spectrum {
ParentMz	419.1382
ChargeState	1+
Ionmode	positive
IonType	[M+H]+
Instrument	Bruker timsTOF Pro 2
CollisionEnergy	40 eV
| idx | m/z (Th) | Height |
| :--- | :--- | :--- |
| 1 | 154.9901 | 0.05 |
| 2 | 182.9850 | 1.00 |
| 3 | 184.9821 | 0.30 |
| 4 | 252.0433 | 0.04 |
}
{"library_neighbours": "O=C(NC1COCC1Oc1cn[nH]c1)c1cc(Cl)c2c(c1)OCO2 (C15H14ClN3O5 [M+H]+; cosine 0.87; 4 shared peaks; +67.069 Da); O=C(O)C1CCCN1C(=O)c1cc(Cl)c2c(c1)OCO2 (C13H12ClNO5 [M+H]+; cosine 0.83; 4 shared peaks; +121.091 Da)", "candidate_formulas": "C21H19N6O2P (+0.5 ppm), C20H23F4O3P (-2.8 ppm), C21H23ClN2O5 (+3.3 ppm), C12H22F4N8S2 (-8.5 ppm); 204 CHNOPSFCl formulas within 10 ppm", "formula": "C21H23ClN2O5", "smiles": "COc1ccc(OCCN2CCN(C(=O)c3cc(Cl)c4c(c3)OCO4)CC2)cc1"}
